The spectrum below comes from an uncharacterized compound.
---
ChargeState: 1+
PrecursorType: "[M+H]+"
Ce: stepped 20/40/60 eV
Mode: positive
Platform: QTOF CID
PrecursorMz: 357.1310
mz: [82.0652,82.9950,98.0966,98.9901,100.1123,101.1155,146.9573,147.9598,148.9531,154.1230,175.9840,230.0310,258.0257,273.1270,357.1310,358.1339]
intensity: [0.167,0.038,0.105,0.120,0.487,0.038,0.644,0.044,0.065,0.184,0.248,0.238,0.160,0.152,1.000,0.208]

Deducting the [M+H]+ adduct from the precursor gives 357.1310 - 1.0073 = 356.1237 Da.
Accurate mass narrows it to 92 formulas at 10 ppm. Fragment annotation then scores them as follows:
C13H25FN2O4S2 -0.7 ppm, 76%
C14H24ClF2N2O2P +1.5 ppm, 73%
C12H21FN2O9 +1.7 ppm, 77%
C14H18F2N6OS +1.8 ppm, 66%
C16H24N2O3S2 +2.5 ppm, 88%
m/z 82.9950: C4H3S+ (C16H24N2O3S2); unassigned (C12H21FN2O9).
Result: C16H24N2O3S2 explains the most MS/MS signal at +2.5 ppm, RDBE 6.
My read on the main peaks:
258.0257 C10H12NO3S2+, loss of C6H13N
230.0310 C9H12NO2S2+, loss of C7H13NO
175.9840 C5H6NO2S2+, loss of C11H19NO
154.1230 C9H16NO+, loss of C7H9NO2S2
146.9573 C4H3O2S2+, loss of C12H22N2O
100.1123 C6H14N+, loss of C10H11NO3S2
82.0652 C5H8N+, loss of C11H17NO3S2
Fragment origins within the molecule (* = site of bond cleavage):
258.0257 *C(=O)C1CCN(S(=O)(=O)c2cccs2)CC1
230.0310 *C1CCN(S(=O)(=O)c2cccs2)CC1
146.9573 *S(=O)(=O)c1cccs1
100.1123 *N1CCCCCC1
Verdict: O=C(C1CCN(S(=O)(=O)c2cccs2)CC1)N1CCCCCC1 (formula C16H24N2O3S2).
